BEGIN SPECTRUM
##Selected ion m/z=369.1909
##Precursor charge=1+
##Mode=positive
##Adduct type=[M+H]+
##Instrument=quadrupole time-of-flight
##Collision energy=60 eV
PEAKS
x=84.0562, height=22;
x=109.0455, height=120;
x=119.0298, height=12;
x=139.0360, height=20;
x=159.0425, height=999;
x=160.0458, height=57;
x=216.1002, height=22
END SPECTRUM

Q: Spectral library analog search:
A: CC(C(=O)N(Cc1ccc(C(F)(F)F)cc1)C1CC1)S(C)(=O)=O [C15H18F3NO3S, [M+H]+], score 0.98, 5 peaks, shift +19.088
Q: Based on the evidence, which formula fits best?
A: C18H23F3N4O
Q: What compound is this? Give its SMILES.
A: C(c1ccc(C(F)(F)F)cc1)N(C)C(C)C(=O)Nc1ccnn1C(C)C
